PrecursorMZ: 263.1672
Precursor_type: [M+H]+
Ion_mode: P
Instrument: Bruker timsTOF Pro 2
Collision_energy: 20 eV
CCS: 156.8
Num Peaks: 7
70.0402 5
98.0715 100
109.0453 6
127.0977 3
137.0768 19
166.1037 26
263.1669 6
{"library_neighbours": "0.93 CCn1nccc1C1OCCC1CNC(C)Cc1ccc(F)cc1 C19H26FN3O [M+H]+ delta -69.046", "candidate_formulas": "C13H26O3S (-1.3 ppm), C14H19FN4 (+2.1 ppm), C9H22N6OS (+8.9 ppm); 6 CHNOPSFCl formulas within 10 ppm", "formula": "C14H19FN4", "diagnostic_ions": "109.0453 = fluorobenzyl", "rdbe": "7", "smiles": "CCn1cnnc1CNC(C)Cc1ccc(F)cc1"}
